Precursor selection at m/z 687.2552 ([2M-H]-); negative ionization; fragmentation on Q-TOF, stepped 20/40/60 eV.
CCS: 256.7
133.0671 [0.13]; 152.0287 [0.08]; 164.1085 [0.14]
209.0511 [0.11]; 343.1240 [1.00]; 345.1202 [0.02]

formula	C17H20N4O2S
fragments	209.0511 C8H9N4OS-; 164.1085 C10H14NO-; 133.0671 C9H9O-
rdbe	10
smiles	CC(Cc1ccc(O)cc1)N(C)C(=O)NCc1cn2ccsc2n1
